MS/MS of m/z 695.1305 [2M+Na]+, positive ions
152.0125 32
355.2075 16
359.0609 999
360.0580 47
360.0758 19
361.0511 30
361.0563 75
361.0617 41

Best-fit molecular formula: C14H16N4O2S2. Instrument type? Bruker timsTOF Pro 2. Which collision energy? 20/40/60 eV combined. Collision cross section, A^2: 248.8.
